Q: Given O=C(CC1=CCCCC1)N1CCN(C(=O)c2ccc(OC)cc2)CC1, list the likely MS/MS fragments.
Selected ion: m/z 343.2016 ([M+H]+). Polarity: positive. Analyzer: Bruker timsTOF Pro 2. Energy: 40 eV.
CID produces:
{"mz": [77.0395,92.0262,95.0860,107.0498,135.0448],
 "y": [6,2,9,6,100]}
